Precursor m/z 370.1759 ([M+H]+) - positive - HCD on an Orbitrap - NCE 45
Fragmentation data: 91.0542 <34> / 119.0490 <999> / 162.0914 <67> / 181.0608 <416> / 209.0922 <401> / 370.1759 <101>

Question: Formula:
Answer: C20H23N3O4
Question: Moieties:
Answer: amide, lactam, benzene ring, pyridine
Question: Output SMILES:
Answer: CCOc1cn2c(cc1=O)C(=O)N(CCNC(=O)c1ccccc1C)CC2
